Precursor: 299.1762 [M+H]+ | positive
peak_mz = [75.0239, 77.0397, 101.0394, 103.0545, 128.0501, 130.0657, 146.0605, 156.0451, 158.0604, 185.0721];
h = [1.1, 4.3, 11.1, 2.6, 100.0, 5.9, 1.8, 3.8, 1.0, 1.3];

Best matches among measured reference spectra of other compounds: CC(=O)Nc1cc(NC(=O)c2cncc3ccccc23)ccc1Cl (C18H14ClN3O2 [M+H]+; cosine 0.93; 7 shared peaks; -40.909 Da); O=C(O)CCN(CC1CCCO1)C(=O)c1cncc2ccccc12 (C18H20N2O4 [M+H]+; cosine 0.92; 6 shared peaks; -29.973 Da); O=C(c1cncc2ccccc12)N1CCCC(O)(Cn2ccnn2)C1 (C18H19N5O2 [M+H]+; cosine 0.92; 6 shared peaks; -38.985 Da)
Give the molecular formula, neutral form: C18H22N2O2
Annotated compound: 4-[3-(methoxymethyl)azepane-1-carbonyl]isoquinoline
Structure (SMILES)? COCC1CCCCN(C(=O)c2cncc3ccccc23)C1
MS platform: Bruker timsTOF Pro 2
Which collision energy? 60 eV
Collision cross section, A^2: 170.1
